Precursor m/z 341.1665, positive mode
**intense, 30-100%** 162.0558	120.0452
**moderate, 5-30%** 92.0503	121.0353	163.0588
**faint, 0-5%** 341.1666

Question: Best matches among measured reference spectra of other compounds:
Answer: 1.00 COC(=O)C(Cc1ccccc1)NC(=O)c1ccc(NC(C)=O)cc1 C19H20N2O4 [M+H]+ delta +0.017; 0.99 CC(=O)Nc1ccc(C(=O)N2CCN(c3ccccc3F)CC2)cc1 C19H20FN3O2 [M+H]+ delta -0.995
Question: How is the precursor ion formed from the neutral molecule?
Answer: [M+H]+
Question: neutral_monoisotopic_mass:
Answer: 340.1587
Question: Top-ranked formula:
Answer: C20H21FN2O2
Question: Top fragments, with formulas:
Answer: 162.0558 C9H8NO2+
Question: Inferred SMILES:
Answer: CC(=O)Nc1ccc(C(=O)N(CCc2cccc(F)c2)C2CC2)cc1
Question: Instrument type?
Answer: Bruker timsTOF Pro 2
Question: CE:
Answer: 20/40/60 eV combined
Question: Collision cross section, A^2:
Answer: 180.0
